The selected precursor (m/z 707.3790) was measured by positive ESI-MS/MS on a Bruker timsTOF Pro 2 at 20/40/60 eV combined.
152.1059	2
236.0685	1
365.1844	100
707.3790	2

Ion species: [2M+Na]+. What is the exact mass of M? 342.1943. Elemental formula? C20H26N2O3. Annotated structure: COc1ccc2ccccc2c1CNC(=O)N1CCC(OC)CC1C.
